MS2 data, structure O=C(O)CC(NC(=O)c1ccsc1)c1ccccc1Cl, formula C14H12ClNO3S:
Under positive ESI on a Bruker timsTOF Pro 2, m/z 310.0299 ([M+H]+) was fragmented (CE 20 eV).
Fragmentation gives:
+++ [> 30 %]: m/z 110.9903 [C5H3OS+]	128.0168 [C5H6NOS+]	250.0093 [C12H9ClNOS+]
++ [5–30 %]: m/z 85.0108 [C4H5S+]	140.0269 [C7H7ClN+]	141.0108	165.0114 [C9H6ClO+]	292.0188 [C14H11ClNO2S+]
+ [≤ 5 %]: m/z 182.0380 [C9H9ClNO+]	183.0205 [C9H8ClO2+]
